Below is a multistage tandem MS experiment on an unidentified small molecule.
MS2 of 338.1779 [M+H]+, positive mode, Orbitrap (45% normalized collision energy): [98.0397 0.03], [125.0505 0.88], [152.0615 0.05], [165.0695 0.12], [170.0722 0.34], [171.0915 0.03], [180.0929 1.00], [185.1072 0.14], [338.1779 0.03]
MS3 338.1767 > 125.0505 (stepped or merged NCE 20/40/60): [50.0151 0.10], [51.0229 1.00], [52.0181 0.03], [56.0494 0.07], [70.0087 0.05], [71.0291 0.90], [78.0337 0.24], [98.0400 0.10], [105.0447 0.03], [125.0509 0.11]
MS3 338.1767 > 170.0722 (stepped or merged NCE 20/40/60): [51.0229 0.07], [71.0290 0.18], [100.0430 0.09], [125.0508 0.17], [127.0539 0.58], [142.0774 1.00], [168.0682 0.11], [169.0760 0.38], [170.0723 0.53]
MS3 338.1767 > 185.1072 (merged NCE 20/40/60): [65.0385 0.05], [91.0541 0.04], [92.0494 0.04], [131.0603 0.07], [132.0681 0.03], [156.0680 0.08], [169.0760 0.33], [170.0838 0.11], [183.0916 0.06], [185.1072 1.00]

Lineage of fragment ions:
C19H21FN5+ -(C13H15N3)-> C6H6FN2+
C19H21FN5+ -(C9H13FN2)-> C10H8N3+
C19H21FN5+ -(C7H8FN3)-> C12H13N2+
FORMULA: C19H20FN5
SMILES: CCc1ncnc(N2CC(n3c(C4CC4)nc4ccccc43)C2)c1F
